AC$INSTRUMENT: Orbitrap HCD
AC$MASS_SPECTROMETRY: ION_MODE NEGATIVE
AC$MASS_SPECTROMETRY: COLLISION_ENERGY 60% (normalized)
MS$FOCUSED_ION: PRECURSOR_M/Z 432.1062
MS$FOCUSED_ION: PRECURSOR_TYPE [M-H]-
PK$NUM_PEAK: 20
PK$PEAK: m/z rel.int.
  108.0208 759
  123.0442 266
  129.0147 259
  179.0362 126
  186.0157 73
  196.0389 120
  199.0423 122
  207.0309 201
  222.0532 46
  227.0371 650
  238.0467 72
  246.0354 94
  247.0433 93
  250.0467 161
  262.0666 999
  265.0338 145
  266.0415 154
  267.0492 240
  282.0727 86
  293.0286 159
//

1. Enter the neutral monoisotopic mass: 433.1137
2. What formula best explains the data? C22H18F3NO5
3. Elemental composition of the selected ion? C22H17F3NO5-
4. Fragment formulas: 222.0532 C12H7F3N-
5. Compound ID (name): 4-hydroxy-3-methoxy-N-[2-(3-methoxyphenoxy)-5-(trifluoromethyl)phenyl]benzamide
6. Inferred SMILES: COc1cccc(Oc2ccc(C(F)(F)F)cc2NC(=O)c2ccc(O)c(OC)c2)c1
